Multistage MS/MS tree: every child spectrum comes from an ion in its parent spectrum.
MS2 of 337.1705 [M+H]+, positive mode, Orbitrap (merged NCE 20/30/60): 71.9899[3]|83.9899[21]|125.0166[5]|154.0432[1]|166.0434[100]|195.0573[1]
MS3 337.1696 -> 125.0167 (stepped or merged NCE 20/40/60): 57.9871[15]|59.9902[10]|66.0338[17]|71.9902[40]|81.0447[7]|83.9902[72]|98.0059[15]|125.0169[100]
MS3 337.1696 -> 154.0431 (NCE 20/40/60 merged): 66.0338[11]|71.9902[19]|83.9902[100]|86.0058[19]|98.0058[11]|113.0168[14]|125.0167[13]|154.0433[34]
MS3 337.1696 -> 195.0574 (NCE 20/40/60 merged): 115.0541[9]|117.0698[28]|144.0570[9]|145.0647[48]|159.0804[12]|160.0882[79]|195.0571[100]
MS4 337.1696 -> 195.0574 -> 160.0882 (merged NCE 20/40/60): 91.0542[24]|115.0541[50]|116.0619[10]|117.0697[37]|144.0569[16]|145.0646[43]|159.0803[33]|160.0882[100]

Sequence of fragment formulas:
C16H25N4O2S+ -(C10H17NO2)-> C6H8N3S+
formula	C16H24N4O2S
smiles	Cc1nn2c(CNC3CCOC4(CCOCC4)C3)c(C)nc2s1
name	N-({2,6-dimethylimidazo[2,1-b][1,3,4]thiadiazol-5-yl}methyl)-1,9-dioxaspiro[5.5]undecan-4-amine
